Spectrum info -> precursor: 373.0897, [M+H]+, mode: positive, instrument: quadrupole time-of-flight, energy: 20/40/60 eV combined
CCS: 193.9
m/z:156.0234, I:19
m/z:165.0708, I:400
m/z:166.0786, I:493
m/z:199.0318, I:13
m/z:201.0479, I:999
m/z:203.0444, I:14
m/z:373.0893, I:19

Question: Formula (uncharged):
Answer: C18H17ClN4OS
Question: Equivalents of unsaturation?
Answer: 12
Question: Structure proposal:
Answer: n1cn(C)c(SCC(=O)NC(c2ccccc2)c2ccc(Cl)cc2)n1
